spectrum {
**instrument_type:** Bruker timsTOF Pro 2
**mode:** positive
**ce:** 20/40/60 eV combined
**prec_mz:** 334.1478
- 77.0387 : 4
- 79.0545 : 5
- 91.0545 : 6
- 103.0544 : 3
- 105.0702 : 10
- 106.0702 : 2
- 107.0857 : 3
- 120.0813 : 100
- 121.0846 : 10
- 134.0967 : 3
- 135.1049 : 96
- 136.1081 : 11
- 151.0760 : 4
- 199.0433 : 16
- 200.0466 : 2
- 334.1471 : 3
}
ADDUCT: [M+H]+
CANDIDATE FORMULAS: C9H25FN5O3PS (+1.6 ppm), C18H23NO3S (+2.0 ppm), C17H26Cl2FN (-6.3 ppm); 48 CHNOPSFCl formulas within 10 ppm
FORMULA: C18H23NO3S
SMILES: CCc1cccc(C)c1NS(=O)(=O)c1cc(C)c(C)cc1OC
